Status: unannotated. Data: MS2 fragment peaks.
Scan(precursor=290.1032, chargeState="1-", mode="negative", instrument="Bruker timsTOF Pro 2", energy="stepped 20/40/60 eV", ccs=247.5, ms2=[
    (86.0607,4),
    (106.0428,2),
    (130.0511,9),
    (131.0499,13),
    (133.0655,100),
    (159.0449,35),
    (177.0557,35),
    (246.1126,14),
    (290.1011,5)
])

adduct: [M-H]-
formula: C15H17NO5
smiles: O=C(O)C1COCCN1C(=O)C1COc2ccccc2C1
